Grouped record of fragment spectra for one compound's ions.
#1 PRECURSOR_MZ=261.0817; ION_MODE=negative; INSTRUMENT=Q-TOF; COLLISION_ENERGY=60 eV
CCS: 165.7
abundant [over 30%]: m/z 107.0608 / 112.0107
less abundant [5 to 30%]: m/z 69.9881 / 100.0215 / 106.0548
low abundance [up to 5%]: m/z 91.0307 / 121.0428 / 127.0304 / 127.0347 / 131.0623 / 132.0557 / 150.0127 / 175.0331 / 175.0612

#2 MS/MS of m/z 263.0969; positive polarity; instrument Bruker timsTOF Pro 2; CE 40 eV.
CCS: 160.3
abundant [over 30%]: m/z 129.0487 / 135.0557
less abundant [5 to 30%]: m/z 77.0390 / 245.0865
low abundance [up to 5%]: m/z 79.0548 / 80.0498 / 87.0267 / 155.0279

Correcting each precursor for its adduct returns 262.0890 from 261.0817 as [M-H]-; 262.0896 from 263.0969 as [M+H]+.
1. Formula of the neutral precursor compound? C12H14N4OS
2. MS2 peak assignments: from the [M+H]+ precursor, 245.0865 C12H13N4S+, 135.0557 C7H7N2O+, 129.0487 C5H9N2S+
3. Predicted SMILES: Cc1nc(NC(=O)c2cc(C3CC3)[nH]n2)sc1C
